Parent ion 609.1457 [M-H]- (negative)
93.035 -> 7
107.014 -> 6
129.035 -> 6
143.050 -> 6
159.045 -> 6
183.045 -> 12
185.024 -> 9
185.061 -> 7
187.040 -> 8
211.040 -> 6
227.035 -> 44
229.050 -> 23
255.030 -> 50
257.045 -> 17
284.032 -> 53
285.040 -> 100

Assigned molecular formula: C27H30O16
Any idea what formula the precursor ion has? C27H29O16-
Key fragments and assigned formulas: 285.040 C15H9O6-, 284.032 C15H8O6-, 257.045 C14H9O5-, 255.030 C14H7O5-, 93.035 C6H5O-
Compound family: Flavonoids
Biosynthetic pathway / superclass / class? Shikimates and Phenylpropanoids / Flavonoids / Flavonols
Name: Kaempferol 3-O-gentiobioside
Annotated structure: O=c1c(OC2OC(COC3OC(CO)C(O)C(O)C3O)C(O)C(O)C2O)c(-c2ccc(O)cc2)oc2cc(O)cc(O)c12
Which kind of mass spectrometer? Orbitrap ID-X, MSn scans merged into one pseudo-MS2
Collision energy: stepped or merged NCE 20/40/45/60
